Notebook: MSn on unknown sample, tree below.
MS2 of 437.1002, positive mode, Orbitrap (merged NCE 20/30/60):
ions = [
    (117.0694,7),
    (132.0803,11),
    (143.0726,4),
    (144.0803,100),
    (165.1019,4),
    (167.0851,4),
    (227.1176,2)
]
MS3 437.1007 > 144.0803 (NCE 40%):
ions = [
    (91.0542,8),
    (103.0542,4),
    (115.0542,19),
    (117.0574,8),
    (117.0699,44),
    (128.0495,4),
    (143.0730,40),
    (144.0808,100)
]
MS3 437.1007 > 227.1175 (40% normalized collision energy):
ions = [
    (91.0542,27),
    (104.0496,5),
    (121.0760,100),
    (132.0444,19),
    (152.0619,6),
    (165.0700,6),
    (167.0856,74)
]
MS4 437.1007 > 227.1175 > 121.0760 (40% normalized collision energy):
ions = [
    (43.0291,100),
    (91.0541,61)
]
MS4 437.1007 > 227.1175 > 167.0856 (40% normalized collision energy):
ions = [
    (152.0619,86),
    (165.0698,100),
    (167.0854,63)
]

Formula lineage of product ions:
C20H22FN2O4S2+ -(C10H12FNO4S2)-> C10H10N+
1. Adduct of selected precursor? [M+H]+
2. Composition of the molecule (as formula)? C20H21FN2O4S2
3. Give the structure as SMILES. O=S1(=O)CC(NCCc2c[nH]c3ccccc23)C(S(=O)(=O)c2ccc(F)cc2)C1
